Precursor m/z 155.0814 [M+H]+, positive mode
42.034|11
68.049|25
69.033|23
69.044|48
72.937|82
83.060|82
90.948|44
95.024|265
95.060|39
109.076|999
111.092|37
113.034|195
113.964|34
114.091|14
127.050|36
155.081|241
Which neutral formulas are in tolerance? C7H10N2O2 (-0.7 ppm)
What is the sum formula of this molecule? C7H10N2O2
List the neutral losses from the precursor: CO2 (carbon dioxide) to 111.092, CH2O2 (formic acid (or H2O + CO)) to 109.076, C2H4O2 (acetic acid) to 95.060
Which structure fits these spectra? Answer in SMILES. Cc1nn(C)cc1CC(=O)O
MS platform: Orbitrap ID-X
Collision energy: 30% (normalized)
